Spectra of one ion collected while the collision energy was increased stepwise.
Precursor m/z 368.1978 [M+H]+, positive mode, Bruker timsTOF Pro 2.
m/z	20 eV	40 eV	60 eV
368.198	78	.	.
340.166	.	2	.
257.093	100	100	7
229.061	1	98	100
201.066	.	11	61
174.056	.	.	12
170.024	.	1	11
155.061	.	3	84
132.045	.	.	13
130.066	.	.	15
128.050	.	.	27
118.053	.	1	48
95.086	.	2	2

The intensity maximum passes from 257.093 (C14H13N2O3+) at low energy to 229.061 (C12H9N2O3+) at high energy.
Formula: C21H25N3O3
Smiles: CCOC(=O)c1cnn(-c2ccc(C(=O)N3CCCC4(CC4)C3)cc2)c1C
